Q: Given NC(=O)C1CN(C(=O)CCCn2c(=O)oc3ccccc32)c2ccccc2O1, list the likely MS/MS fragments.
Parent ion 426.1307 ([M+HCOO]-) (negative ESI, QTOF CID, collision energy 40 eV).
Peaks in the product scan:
108.046	2
131.061	5
134.025	100
134.061	41
176.071	3
177.067	25
202.050	8
Collision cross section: 196.5
